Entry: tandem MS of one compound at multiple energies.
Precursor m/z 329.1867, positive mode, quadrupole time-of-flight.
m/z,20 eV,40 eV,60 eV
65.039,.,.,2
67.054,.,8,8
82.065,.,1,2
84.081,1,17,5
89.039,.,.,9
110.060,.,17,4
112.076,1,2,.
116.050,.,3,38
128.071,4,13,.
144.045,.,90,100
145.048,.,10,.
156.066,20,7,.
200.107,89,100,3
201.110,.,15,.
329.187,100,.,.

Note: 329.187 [C19H25N2O3+] is the top peak at low CE, replaced by 144.045 [C9H6NO+] once the energy is high.
{"adduct": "[M+H]+", "fragments": "200.107 C13H14NO+; 156.066 C7H10NO3+; 144.045 C9H6NO+; 128.071 C6H10NO2+; 116.050 C8H6N+; 110.060 C6H8NO+; 84.081 C5H10N+", "formula": "C19H24N2O3", "smiles": "CC(C)Cn1cc(C(=O)N2CCC(C(=O)O)CC2)c2ccccc21"}
